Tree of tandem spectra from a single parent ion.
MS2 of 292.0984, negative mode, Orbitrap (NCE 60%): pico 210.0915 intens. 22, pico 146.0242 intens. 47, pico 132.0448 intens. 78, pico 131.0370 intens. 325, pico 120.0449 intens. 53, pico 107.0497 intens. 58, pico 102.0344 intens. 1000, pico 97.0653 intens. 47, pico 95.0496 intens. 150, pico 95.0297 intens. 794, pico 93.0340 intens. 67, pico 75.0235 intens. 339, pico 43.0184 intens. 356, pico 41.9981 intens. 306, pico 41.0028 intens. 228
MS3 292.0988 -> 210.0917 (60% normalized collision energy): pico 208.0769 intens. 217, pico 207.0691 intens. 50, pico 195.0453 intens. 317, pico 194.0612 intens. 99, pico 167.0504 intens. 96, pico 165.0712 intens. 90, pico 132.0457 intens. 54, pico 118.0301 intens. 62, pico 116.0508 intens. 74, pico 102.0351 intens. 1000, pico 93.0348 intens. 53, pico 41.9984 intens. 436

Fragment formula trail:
C15H15FNO4- -(CH3FO3)-> C14H12NO-
Precursor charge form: [M-H]-. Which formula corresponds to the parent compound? C15H16FNO4. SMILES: O=C(O)C(NC(=O)C1CC2CCC1O2)c1ccccc1F.
